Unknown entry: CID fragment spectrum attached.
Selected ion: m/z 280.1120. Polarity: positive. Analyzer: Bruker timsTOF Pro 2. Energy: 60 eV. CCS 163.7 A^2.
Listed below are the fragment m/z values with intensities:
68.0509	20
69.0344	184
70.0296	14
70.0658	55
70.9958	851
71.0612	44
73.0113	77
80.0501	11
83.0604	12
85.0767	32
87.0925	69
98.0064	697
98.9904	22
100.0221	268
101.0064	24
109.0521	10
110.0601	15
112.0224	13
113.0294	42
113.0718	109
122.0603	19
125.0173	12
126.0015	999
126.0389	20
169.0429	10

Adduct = [M+H]+
Neutral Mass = 279.1041
Precursor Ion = C13H18N3O2S+
Fragments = 126.0015 C5H4NOS+, 113.0718 C5H9N2O+, 100.0221 C4H6NS+, 98.0064 C4H4NS+, 87.0925 C4H11N2+, 85.0767 C4H9N2+, 70.0658 C4H8N+, 69.0344 C4H5O+
Formula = C13H17N3O2S
Rdbe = 7
Groups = amide; piperazine; thiazole
Smiles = Cc1ncsc1C(=O)N1CCN(C(=O)C2CC2)CC1
Name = 1-cyclopropanecarbonyl-4-(4-methyl-1,3-thiazole-5-carbonyl)piperazine
